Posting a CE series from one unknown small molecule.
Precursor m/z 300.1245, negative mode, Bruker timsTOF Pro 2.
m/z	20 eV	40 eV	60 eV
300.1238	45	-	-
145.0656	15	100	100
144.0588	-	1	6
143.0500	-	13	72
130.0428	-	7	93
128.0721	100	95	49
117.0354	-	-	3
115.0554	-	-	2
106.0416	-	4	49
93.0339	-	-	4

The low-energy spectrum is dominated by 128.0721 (C6H10NO2-), the high-energy spectrum by 145.0656 (C10H9O-).
{"adduct": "[M-H]-", "fragments": "145.0656 C10H9O-; 143.0500 C10H7O-; 130.0428 C9H6O-; 128.0721 C6H10NO2-", "formula": "C17H19NO4", "smiles": "CC(C(=O)N1CCC(C)(C(=O)O)C1)c1cc2ccccc2o1", "name": "1-[2-(1-benzofuran-2-yl)propanoyl]-3-methylpyrrolidine-3-carboxylic acid"}
